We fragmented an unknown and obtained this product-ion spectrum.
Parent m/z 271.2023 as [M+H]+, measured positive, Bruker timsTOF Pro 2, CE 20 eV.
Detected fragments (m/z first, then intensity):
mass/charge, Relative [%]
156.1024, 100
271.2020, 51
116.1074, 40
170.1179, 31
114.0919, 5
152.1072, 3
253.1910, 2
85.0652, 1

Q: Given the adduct [M+H]+, what is the neutral mass? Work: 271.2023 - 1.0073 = 270.1950 Da.
My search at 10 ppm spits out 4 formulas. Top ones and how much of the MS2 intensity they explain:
C14H26N2O3 +2.5 ppm, 100%
C12H23FN6 -6.7 ppm, 0%
C14H26F4 -7.6 ppm, 0%
C7H23FN8O2 +8.2 ppm, 25%
Record: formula C14H26N2O3; mass accuracy +2.5 ppm; RDBE 3; chosen by fragment support.
Annotated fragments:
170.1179 C9H16NO2+, loss of C5H11NO
156.1024 C8H14NO2+, loss of C6H13NO
116.1074 C6H14NO+, loss of C8H13NO2
114.0919 C6H12NO+, loss of C8H15NO2
Fragment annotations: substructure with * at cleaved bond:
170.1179 *CCC(=O)N1CCOC(C)(C)C1
ID: CC1(C)CN(C(=O)CCNC(=O)C(C)(C)C)CCO1  FORMULA: C14H26N2O3
